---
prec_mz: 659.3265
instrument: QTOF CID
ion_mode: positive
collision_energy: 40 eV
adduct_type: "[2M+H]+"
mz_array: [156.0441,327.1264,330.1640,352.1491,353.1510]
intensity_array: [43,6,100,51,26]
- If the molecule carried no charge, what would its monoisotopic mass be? 329.1603
- Proposed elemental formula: C17H22F3NO2
- Detected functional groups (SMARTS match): amide, phenol, benzene ring, trifluoromethyl
- Putative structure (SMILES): CC(C(=O)NCC1CCCC(C(F)(F)F)C1)c1cccc(O)c1
